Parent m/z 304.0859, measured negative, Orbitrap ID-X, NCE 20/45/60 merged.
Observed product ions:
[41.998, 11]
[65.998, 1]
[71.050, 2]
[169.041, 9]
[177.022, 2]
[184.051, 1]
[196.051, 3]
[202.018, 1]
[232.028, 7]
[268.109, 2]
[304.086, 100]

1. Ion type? [M-H]-
2. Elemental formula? C15H16ClN3O2
3. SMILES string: CCC1(O)CN(C(=O)c2cn[nH]c2-c2ccccc2Cl)C1
